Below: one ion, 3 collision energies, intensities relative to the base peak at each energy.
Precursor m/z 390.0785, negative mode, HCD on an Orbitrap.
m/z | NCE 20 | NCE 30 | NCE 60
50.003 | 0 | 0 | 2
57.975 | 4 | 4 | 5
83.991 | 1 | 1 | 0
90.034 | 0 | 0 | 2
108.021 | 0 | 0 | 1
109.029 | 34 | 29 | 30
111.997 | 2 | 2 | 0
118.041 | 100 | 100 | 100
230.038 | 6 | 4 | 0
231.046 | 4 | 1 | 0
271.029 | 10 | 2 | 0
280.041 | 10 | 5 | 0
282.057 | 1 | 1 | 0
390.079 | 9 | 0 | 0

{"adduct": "[M-H]-", "fragments": "271.029 C12H7N4O2S-; 118.041 C6H4N3-; 109.029 C6H5O2-", "formula": "C18H13N7O2S", "smiles": "c12ccccc1OC(c1nn3c(Cn4nnc5ccccc54)nnc3s1)CO2"}
